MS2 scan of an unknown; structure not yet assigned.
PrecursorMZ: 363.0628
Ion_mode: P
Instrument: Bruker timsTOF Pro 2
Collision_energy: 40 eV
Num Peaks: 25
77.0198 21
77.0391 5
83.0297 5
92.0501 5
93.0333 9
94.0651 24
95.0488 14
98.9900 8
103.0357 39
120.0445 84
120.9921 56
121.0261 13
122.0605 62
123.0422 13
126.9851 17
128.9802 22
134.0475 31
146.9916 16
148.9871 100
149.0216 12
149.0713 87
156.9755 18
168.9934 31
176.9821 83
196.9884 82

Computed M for [M+H]+: 363.0628 - 1.0073 = 362.0555
formula_candidates=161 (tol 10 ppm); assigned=C14H13F3N2O4S; error=+2.0 ppm; rdbe=8
Top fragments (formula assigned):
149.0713 C8H9N2O+, loss of C6H5F3O3S
146.9916 C5H4FO2S+, loss of C9H10F2N2O2
134.0475 C7H6N2O+, loss of C7H8F3O3S
123.0422 C5H6F3+, loss of C9H8N2O4S
103.0357 C5H5F2+, loss of C9H9FN2O4S
95.0488 C6H7O+, loss of C8H7F3N2O3S
77.0198 C3H3F2+, loss of C11H11FN2O4S
Fragments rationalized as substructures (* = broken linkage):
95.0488 *Oc1ccccc1*
Result: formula C14H13F3N2O4S, SMILES COc1ccccc1-c1noc(C2CS(=O)(=O)CC2C(F)(F)F)n1
